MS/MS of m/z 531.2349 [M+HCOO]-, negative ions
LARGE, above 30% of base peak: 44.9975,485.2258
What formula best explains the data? C26H34N2O7. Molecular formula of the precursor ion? C27H35N2O9-. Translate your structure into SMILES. COc1cc(C(=O)N2CCC(C)(C(=O)NCc3cc(OC)cc(OC)c3)CC2)cc(OC)c1OC. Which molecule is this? N-[(3,5-DIMETHOXYPHENYL)METHYL]-4-METHYL-1-(3,4,5-TRIMETHOXYBENZOYL)PIPERIDINE-4-CARBOXAMIDE. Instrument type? Orbitrap ID-X. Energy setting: NCE 15.
